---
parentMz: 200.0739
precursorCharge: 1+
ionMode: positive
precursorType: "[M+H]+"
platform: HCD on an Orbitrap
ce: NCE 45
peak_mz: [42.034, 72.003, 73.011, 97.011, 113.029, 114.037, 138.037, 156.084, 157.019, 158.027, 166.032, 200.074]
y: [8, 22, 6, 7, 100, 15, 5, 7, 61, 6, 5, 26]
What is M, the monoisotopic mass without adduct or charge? 199.0667. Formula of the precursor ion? C9H14NO2S+. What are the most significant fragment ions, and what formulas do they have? 166.032 C8H8NOS+, 158.027 C6H8NO2S+, 157.019 C6H7NO2S+, 156.084 C8H14NS+, 138.037 C7H8NS+, 114.037 C5H8NS+, 113.029 C5H7NS+, 97.011 C5H5S+. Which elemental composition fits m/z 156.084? C8H14NS+. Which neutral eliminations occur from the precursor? C3H6 (propene) to 158.027; CO2 (carbon dioxide) to 156.084. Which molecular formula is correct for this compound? C9H13NO2S. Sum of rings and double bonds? 4. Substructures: carboxylic acid, thiazole. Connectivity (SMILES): Cc1nc(CC(C)C)c(C(=O)O)s1. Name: 2-methyl-4-(2-methylpropyl)-1,3-thiazole-5-carboxylic acid.
